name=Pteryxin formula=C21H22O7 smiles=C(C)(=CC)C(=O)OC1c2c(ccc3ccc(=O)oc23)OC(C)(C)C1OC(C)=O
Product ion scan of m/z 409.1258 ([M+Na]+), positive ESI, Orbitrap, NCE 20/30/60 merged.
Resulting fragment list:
67.0541:9[C5H7+] 171.0806:10[C12H11O+] 175.0391:100[C10H7O3+] 217.0860:12[C13H13O3+] 227.0708:50[C14H11O3+] 245.0815:88[C14H13O4+] 309.0745:47[C16H14NaO5+] 409.1281:34[C21H22NaO7+]
